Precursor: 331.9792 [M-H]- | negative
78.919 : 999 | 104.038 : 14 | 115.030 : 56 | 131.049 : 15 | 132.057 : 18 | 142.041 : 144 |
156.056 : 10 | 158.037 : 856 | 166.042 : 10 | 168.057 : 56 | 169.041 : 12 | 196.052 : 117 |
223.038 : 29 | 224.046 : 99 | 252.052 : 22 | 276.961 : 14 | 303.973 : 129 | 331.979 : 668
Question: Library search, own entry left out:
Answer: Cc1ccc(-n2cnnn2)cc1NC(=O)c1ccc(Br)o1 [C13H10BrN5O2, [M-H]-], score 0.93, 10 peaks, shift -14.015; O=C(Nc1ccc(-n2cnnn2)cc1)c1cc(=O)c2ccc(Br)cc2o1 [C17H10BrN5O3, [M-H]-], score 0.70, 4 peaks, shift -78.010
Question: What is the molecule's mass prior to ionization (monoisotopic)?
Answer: 332.9861
Question: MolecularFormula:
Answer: C12H8BrN5O2
Question: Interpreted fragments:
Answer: 78.919 Br-
Question: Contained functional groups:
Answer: amide; benzene ring; furan; aryl bromide
Question: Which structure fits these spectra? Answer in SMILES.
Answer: O=C(Nc1cccc(-n2cnnn2)c1)c1ccc(Br)o1
Question: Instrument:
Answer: Bruker timsTOF Pro 2
Question: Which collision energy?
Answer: 20/40/60 eV combined
Question: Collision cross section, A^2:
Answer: 166.6
